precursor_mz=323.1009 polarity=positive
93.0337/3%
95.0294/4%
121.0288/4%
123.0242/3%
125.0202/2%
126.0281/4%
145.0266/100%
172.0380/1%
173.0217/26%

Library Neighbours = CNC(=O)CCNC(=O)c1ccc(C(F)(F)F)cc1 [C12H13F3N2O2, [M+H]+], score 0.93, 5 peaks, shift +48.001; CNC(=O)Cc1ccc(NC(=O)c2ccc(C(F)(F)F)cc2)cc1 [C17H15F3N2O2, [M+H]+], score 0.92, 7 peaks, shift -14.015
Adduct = [M+H]+
Formula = C16H13F3N2O2
Fragments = 173.0217 C8H4F3O+; 145.0266 C7H4F3+; 126.0281 C7H4F2+
Smiles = CNC(=O)c1ccc(NC(=O)c2ccc(C(F)(F)F)cc2)cc1
Name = N-methyl-4-[4-(trifluoromethyl)benzamido]benzamide
Instrument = Bruker timsTOF Pro 2
Collision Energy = 60 eV
Ccs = 179.9
